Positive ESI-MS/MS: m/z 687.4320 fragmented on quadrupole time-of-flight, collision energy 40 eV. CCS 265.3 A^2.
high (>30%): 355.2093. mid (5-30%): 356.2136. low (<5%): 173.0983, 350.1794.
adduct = [2M+Na]+
formula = C18H28N4O2
groups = urea; morpholine; imidazole
smiles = O=C(NCCc1cn2c(n1)CCCC2)N1CCOC2(CCCC2)C1
